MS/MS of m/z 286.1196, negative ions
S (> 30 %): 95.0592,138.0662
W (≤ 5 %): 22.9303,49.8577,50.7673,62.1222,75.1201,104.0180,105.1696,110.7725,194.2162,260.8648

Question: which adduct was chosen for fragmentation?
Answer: [M-H]-
Question: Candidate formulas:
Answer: C15H17N3O3 (-0.4 ppm), C11H21F3NO2P (+2.4 ppm), C14H22ClNO3 (-6.8 ppm), C11H13N9O (+9.0 ppm); 27 CHNOPSFCl formulas within 10 ppm
Question: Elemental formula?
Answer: C15H17N3O3
Question: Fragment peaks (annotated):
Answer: 138.0662 C6H8N3O-
Question: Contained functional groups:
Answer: carboxylic acid; amide; benzene ring; pyrazole
Question: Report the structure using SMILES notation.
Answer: CCn1cc(C(=O)NCC(C(=O)O)c2ccccc2)cn1
Question: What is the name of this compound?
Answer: 3-[(1-ethyl-1H-pyrazol-4-yl)formamido]-2-phenylpropanoic acid
Question: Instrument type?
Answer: Bruker timsTOF Pro 2
Question: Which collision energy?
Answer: 40 eV
Question: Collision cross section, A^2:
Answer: 236.8
